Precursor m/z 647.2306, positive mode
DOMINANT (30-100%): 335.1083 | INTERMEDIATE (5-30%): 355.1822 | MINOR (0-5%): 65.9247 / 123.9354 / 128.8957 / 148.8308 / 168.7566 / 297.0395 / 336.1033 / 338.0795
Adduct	[2M+Na]+
Formula	C14H15F3N4O
Instrument	Bruker timsTOF Pro 2
Collision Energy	20 eV
Ccs	235.9
